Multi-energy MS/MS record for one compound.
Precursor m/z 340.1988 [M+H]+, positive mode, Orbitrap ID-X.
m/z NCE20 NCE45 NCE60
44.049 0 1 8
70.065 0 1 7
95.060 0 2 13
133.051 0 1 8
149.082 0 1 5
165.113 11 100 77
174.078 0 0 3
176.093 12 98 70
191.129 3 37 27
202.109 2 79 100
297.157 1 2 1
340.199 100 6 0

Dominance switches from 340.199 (C16H22N9+) to 202.109 (C10H12N5+) across the collision energy range.
Fragments: 202.109 C10H12N5+; 191.129 C10H15N4+; 176.093 C8H10N5+; 165.113 C8H13N4+
Formula: C16H21N9
Smiles: CN(C)c1cc(N2CCN(c3ncnc4c3cnn4C)CC2)ncn1
